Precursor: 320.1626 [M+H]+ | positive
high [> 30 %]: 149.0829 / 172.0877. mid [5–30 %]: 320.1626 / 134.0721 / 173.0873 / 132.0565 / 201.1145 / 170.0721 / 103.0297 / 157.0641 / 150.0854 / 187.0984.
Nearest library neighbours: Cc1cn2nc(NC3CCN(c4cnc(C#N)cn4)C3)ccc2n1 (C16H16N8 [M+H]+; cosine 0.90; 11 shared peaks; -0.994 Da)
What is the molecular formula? C17H17N7
Major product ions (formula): 201.1145 C11H13N4+, 172.0877 C10H10N3+, 149.0829 C7H9N4+, 134.0721 C7H8N3+, 132.0565 C7H6N3+
Connectivity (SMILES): Cc1cn2nc(NC3CCN(c4ccc(C#N)cn4)C3)ccc2n1
What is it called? 6-[3-({2-methylimidazo[1,2-b]pyridazin-6-yl}amino)pyrrolidin-1-yl]pyridine-3-carbonitrile
Instrument: Bruker timsTOF Pro 2
CE: 40 eV
CCS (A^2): 185.8
